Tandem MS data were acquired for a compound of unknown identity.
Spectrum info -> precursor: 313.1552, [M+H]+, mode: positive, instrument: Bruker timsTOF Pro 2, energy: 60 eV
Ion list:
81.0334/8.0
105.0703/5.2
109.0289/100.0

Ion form [M+H]+; neutral M computed as 313.1552 - 1.0073 = 312.1479.
formula_candidates=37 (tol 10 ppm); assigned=C18H20N2O3; error=+1.7 ppm; rdbe=10
Identify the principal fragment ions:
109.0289 C6H5O2+, loss of C12H16N2O
105.0703 C8H9+, loss of C10H12N2O3
81.0334 C5H5O+, loss of C13H16N2O2
Possible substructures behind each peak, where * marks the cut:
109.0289 *C(=O)c1coc(C)c1
105.0703 *C(*)Cc1ccccc1
81.0334 *c1coc(C)c1
The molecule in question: 3-benzyl-4-(5-methylfuran-3-carbonyl)-1,4-diazepan-2-one (C18H20N2O3), SMILES Cc1cc(C(=O)N2CCCNC(=O)C2Cc2ccccc2)co1.
